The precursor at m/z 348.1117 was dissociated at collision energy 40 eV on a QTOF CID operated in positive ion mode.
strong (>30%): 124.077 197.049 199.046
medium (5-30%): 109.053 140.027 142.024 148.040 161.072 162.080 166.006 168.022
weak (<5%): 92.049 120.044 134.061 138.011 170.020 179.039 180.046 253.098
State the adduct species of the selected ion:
[M+H]+
Calc. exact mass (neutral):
347.1037
Which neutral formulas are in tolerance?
C17H18ClN3O3 (+2.2 ppm), C12H19Cl2N7O (+4.6 ppm), C20H14FN3O2 (-7.4 ppm), C11H16F2N7O2P (-7.8 ppm), C9H19F2N5O5S (-8.9 ppm); 83 CHNOPSFCl formulas within 10 ppm
Elemental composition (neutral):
C17H18ClN3O3
Assign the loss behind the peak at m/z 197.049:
C8H9NO2
Structure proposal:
CNC(=O)c1ccc(Cl)c(NCC(=O)Nc2ccccc2OC)c1
What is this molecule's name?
4-chloro-3-({[(2-methoxyphenyl)carbamoyl]methyl}amino)-N-methylbenzamide
